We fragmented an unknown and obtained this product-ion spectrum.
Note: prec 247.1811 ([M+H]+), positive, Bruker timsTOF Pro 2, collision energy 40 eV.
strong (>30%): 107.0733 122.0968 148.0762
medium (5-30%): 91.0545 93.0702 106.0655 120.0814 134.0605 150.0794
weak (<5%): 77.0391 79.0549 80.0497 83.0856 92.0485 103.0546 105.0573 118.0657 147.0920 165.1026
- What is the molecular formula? C15H22N2O
- Compound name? N-cyclohexyl-3-methyl-4-(methylamino)benzamide
- Any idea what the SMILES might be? C1CCCC(NC(=O)c2ccc(NC)c(C)c2)C1
